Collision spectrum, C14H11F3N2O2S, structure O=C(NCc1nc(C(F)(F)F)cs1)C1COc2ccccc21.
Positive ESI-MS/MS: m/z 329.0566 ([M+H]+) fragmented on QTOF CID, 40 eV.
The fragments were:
- big peaks (> 30 %): 91.055 [C7H7+], 119.050
- mid-size peaks (5–30 %): 153.994 [C4H3F3NS+], 165.994 [C5H3F3NS+]
- small peaks (≤ 5 %): 183.020 [C5H6F3N2S+]
